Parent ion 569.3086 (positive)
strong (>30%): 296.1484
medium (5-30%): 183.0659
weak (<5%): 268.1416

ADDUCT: [2M+Na]+
FORMULA: C14H19N5O
FRAGMENTS: 296.1484 C14H19N5NaO+
RDBE: 8
SMILES: CCCCn1nnc(CN(C)C(=O)c2ccccc2)n1
INSTRUMENT: Bruker timsTOF Pro 2
COLLISION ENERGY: stepped 20/40/60 eV
CCS: 244.8
